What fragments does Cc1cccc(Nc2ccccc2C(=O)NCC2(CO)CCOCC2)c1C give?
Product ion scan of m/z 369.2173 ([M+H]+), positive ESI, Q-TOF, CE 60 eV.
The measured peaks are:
#mass,rel. int. (%),ion
179.0734,2,C13H9N+
180.0816,22,C13H10N+
208.0767,23,C14H10NO+
209.0840,100,C14H11NO+
222.0920,4,C15H12NO+
223.0995,4,C15H13NO+
224.1077,53,C15H14NO+
Ion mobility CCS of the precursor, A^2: 195.5
